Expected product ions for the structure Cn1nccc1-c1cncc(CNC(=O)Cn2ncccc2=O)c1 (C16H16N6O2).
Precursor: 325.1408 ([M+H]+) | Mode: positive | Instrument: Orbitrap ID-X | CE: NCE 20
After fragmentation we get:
strong (>30%): 137.0344 [C6H5N2O2+] 189.1134 [C10H13N4+] 325.1407 [C16H17N6O2+]
medium (5-30%): 97.0395 [C4H5N2O+] 109.0395 [C5H5N2O+] 172.0868 [C10H10N3+]
weak (<5%): 127.0499
